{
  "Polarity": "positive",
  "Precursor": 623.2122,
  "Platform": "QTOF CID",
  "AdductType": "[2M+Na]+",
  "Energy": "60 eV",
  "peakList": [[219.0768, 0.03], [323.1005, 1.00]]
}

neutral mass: 300.1110
precursor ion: C32H32N4NaO8+
fragments: 323.1005 C16H16N2NaO4+, 219.0768 C11H11N2O3+
formula: C16H16N2O4
rdbe: 10
groups: amide; carbamate; benzene ring; furan
smiles: Cc1ccoc1C(=O)Nc1cccc(N2CCOC2=O)c1C
